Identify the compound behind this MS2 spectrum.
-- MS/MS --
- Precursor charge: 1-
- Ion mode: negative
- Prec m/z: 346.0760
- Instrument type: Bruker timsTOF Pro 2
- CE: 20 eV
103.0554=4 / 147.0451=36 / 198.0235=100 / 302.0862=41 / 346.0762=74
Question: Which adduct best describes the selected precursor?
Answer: [M-H]-
Question: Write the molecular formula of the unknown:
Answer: C17H17NO5S
Question: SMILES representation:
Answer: O=C(O)c1ccccc1CCNS(=O)(=O)c1ccc2c(c1)CCO2
